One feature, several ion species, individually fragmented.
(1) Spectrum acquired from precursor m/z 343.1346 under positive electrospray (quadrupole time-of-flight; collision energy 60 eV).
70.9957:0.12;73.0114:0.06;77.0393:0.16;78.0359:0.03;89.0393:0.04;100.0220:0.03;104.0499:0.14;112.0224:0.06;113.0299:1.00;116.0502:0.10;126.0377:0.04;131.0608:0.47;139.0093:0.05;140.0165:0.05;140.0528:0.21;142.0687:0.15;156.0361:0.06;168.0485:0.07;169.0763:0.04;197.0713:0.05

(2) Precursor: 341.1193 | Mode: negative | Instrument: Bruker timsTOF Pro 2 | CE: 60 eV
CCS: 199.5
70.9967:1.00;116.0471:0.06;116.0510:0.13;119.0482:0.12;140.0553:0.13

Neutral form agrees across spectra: 342.1273 from 343.1346 as [M+H]+; 342.1266 from 341.1193 as [M-H]-.
{"formula": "C16H18N6OS", "fragments": "from the [M-H]- precursor, 140.0553 C7H10NS-; 116.0510 C8H6N-", "smiles": "CCCc1nc(C)c(C(=O)NCc2ccc(-c3nnn[nH]3)cc2)s1"}
